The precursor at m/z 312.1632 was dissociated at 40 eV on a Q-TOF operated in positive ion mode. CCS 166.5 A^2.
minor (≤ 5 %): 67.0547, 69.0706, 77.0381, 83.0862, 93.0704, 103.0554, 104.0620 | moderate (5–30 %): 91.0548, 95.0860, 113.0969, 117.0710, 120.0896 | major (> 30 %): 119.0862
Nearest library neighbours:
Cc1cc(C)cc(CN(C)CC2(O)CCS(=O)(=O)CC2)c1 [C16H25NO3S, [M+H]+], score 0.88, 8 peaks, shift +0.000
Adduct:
[M+H]+
Give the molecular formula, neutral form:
C16H25NO3S
Structure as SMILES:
Cc1cc(C)c(S(=O)(=O)NC(C)C2CCOCC2)c(C)c1
